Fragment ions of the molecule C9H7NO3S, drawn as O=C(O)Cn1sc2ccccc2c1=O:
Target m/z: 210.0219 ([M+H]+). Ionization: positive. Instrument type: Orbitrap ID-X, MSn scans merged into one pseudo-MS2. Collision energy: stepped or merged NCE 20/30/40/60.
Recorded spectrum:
* 57.9871 | 4
* 65.0385 | 17
* 68.9792 | 26
* 81.9871 | 16
* 92.0256 | 2
* 92.9793 | 3
* 108.0027 | 71
* 109.0106 | 21
* 135.9977 | 93
* 137.0055 | 24
* 164.0164 | 100
* 210.0220 | 3
